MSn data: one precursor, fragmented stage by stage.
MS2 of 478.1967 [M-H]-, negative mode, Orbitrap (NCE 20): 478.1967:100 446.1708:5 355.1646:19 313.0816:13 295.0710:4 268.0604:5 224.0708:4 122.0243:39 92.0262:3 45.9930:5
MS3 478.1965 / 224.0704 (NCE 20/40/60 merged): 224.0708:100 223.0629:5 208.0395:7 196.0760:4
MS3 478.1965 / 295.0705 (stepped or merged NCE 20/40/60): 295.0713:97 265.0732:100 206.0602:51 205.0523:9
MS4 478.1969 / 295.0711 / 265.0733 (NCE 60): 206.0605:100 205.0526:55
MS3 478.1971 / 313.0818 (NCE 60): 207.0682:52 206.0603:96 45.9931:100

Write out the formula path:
C26H28N3O6-, minus C12H18N2O4 gives C14H10NO2-
C26H28N3O6-, minus C10H17NO2 gives C16H11N2O4-, minus NO gives C16H11NO3-
C26H28N3O6-, minus C10H15NO gives C16H13N2O5-
1. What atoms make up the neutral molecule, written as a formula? C26H29N3O6
2. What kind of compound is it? Organoheterocyclic compounds > Pyridines and derivatives > Hydropyridines
3. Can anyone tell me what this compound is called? Nicardipine
4. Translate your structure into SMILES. COC(=O)C1=C(C)NC(C)=C(C(=O)OCCN(C)Cc2ccccc2)C1c1cccc([N+](=O)[O-])c1
